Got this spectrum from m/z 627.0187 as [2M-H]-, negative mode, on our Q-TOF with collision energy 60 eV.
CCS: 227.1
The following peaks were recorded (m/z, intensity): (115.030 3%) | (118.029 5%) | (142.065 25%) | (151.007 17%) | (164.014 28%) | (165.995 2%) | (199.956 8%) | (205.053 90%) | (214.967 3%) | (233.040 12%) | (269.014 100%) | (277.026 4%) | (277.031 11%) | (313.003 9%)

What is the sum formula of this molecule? C12H11ClN2O4S
Can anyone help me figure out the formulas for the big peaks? 199.956 C7H3ClNO2S-
Which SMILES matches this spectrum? N#Cc1ccc(S(=O)(=O)N2CCC(C(=O)O)C2)c(Cl)c1
